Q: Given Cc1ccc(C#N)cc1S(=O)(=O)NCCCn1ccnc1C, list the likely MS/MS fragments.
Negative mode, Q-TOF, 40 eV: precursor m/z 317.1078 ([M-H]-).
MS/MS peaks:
81.047 [100%] [C4H5N2-]
116.051 [21%] [C8H6N-]
162.002 [19%] [C8H4NOS-]
131.062 [19%]
195.024 [15%] [C8H7N2O2S-]
64.972 [9%] [HO2S-]
180.012 [8%] [C8H6NO2S-]
317.109 [6%] [C15H17N4O2S-]
134.007 [6%] [C7H4NS-]
132.045 [6%]
102.035 [3%] [C7H4N-]
63.963 [2%] [O2S-]
